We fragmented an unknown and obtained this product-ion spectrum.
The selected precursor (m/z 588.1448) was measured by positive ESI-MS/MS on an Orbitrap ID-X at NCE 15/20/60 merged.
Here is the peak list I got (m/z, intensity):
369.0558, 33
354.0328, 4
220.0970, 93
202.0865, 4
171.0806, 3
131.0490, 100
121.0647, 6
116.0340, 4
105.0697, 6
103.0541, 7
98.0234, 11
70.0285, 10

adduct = [M+H]+
formula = C32H27Cl2N3O4
class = Organoheterocyclic compounds > Azoles > Pyrazoles
smiles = c1(OC)ccc2cc(-c3cc(-c4cc(Cl)cc(Cl)c4)nn3C(C)c3ccc(C(=O)NCCC(=O)O)cc3)ccc2c1
